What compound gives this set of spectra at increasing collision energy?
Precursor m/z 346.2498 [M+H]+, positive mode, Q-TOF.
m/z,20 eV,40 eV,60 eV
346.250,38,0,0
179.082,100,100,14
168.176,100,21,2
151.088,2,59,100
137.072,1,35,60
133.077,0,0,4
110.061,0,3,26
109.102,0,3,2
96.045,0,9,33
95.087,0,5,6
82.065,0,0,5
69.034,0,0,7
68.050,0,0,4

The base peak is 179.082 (C9H11N2O2+) when the collision energy is low and 151.088 (C8H11N2O+) when it is high.
Question: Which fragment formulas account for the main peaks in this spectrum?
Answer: 179.082 C9H11N2O2+, 168.176 C11H22N+, 151.088 C8H11N2O+, 137.072 C7H9N2O+, 110.061 C6H8NO+, 96.045 C5H6NO+
Question: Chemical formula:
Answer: C20H31N3O2
Question: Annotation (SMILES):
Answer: Cc1nc(C)c(CCC(=O)N2CCCC2CC2CCCCC2)c(=O)[nH]1
Question: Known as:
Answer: 5-{3-[2-(cyclohexylmethyl)pyrrolidin-1-yl]-3-oxopropyl}-2,6-dimethyl-3,4-dihydropyrimidin-4-one
